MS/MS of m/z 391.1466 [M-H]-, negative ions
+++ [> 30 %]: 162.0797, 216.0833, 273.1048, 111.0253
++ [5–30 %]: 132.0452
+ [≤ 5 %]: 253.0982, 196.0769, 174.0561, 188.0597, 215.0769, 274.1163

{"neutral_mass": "392.1536", "formula": "C23H21FN2O3", "smiles": "c1(COc2cccc(F)c2)cccc(NC(=O)CNC(=O)Cc2ccccc2)c1", "name": "N-[({3-[(3-fluorophenoxy)methyl]phenyl}carbamoyl)methyl]-2-phenylacetamide", "instrument": "Bruker timsTOF Pro 2", "collision_energy": "40 eV", "ccs": "205.5"}
